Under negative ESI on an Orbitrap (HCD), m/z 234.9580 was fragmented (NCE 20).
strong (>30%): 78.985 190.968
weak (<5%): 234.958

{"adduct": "[M-H]-", "neutral_mass": "235.9659", "neutral_losses": "CO2 (carbon dioxide) to 190.968", "formula": "C6H5ClN2O4S", "smiles": "CS(=O)(=O)c1ncc(Cl)c(C(=O)O)n1"}
